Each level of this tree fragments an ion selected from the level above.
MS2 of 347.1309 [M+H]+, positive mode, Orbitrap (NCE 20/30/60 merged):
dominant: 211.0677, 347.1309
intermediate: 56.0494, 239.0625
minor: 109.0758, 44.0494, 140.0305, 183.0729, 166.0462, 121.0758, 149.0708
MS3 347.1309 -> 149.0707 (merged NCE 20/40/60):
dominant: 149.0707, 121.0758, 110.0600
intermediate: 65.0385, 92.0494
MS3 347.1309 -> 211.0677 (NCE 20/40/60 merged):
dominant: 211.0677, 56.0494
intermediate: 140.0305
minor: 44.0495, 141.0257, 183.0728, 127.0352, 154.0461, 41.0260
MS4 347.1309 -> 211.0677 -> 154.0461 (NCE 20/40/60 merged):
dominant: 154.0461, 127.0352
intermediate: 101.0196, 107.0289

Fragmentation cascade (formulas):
C17H17F2N4O2+ -(C9H8F2N2O)-> C8H9N2O+
C17H17F2N4O2+ -(C7H8N2O)-> C10H9F2N2O+ -(C2H3NO)-> C8H6F2N+
Q: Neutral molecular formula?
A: C17H16F2N4O2
Q: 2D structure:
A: Cc1ccnc(NC(=O)CN2CCN(c3ccc(F)c(F)c3)C2=O)c1
